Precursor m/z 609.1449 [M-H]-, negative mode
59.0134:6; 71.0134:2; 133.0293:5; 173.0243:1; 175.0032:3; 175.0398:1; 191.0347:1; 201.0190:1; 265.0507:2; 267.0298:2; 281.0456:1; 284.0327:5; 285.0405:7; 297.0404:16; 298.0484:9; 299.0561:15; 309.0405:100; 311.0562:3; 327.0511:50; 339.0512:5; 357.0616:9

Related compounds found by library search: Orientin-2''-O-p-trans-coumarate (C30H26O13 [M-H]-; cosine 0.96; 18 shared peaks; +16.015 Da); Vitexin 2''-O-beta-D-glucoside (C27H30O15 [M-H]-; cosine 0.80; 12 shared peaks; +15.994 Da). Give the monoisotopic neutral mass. 610.1534. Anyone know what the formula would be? C27H30O16. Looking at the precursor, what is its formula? C27H29O16-. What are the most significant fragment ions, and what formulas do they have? 357.0616 C18H13O8-, 327.0511 C17H11O7-, 309.0405 C17H9O6-, 299.0561 C16H11O6-, 298.0484 C16H10O6-, 297.0404 C16H9O6-, 285.0405 C15H9O6-, 59.0134 C2H3O2-. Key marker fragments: 59.0134 = acetate or sugar cross-ring ion. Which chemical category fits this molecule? Flavonoids. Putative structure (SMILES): O=c1cc(-c2ccc(O)c(O)c2)oc2c(C3OC(CO)C(O)C(O)C3OC3OC(CO)C(O)C(O)C3O)c(O)cc(O)c12. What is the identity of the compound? 2''-O-beta-L-galactopyranosylorientin. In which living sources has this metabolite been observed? Trollius ledebouri, Cannabis sativa. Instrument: Orbitrap ID-X. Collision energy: 60% (normalized).
